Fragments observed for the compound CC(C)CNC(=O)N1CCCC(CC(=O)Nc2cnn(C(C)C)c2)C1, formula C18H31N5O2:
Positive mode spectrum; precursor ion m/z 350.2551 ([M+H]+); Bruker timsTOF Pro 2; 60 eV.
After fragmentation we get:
79.054 16 <C6H7+> | 80.050 20 <C5H6N+> | 81.070 31 <C6H9+> | 82.040 100 <C3H4N3+> | 83.048 19 <C5H7O+> | 84.056 36 <C3H6N3+> | 84.081 12 <C5H10N+> | 108.081 31 <C7H10N+> | 109.065 16 <C7H9O+> | 110.035 21 <C4H4N3O+> | 124.085 70 <C6H10N3+> | 126.092 97 <C7H12NO+>
